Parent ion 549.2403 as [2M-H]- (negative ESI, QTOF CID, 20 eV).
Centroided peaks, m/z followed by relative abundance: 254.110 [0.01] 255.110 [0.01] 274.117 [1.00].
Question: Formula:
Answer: C12H16F3N3O
